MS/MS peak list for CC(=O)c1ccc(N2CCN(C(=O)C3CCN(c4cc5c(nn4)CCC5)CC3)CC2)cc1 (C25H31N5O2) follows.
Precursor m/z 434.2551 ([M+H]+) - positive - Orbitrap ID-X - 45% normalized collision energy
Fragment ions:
#m/z	Relative [%]	assignment
434.255	33	C25H32N5O2+
230.129	100	C13H16N3O+
202.134	47	C12H16N3+
165.077	6
148.087	14	C8H10N3+
